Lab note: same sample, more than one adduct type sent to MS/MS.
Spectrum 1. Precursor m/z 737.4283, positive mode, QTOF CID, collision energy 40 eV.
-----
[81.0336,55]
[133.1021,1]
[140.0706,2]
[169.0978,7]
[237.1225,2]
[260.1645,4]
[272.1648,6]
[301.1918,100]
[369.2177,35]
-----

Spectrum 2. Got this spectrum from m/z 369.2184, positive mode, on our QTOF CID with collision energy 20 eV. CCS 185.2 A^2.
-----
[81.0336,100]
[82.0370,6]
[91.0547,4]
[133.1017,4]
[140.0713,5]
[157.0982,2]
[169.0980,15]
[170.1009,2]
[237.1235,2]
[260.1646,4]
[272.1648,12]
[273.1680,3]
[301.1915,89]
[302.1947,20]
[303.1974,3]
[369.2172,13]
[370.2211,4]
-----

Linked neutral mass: 368.2105 from 737.4283 as [2M+H]+, 368.2111 from 369.2184 as [M+H]+
Q: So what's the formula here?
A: C22H28N2O3
Q: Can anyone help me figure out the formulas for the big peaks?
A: from the [M+H]+ precursor, 301.1915 C18H25N2O2+; 272.1648 C17H22NO2+; 169.0980 C8H13N2O2+; 140.0713 C7H10NO2+; 81.0336 C5H5O+
Q: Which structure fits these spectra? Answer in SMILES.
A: O=C(C1CC(=O)N(Cc2ccco2)C1)N(CC)C(CC)Cc1ccccc1
Q: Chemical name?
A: N-ethyl-1-[(furan-2-yl)methyl]-5-oxo-N-(1-phenylbutan-2-yl)pyrrolidine-3-carboxamide
